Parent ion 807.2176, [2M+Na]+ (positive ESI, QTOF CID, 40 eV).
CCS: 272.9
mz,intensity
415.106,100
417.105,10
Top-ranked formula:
C17H20N4O5S
